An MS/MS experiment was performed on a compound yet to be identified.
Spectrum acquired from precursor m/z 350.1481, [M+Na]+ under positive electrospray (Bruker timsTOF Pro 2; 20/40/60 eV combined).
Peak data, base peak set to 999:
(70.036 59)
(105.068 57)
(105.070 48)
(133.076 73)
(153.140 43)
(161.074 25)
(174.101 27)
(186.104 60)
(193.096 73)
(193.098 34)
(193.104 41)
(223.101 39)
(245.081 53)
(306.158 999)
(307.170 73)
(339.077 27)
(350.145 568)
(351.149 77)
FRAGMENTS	306.158 C17H21N3NaO+, 186.104 C11H12N3+, 133.076 C8H9N2+, 105.070 C8H9+
FORMULA	C18H21N3O3
GROUPS	carboxylic acid; lactam; benzene ring; pyrazole
SMILES	C(=O)(O)C1CCC(=O)N(CCc2ccccc2)C1c1cnn(C)c1
